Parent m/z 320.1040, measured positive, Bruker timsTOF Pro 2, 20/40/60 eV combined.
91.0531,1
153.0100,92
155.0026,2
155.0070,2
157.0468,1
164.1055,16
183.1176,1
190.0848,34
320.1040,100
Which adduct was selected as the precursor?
[M+Na]+
Formula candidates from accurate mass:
C13H19N3O3S (+0.2 ppm), C12H24ClNO3S (-5.9 ppm), C14H20NO4P (+6.0 ppm), C13H19F4NS (-8.9 ppm); 33 CHNOPSFCl formulas within 10 ppm
What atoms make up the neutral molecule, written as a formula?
C13H19N3O3S
Fragment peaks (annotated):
190.0848 C9H13NNaO2+, 164.1055 C8H15NNaO+, 153.0100 C4H6N2NaOS+
Putative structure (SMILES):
COc1cnc(NC(=O)NC2(C3CCCCO3)CC2)s1
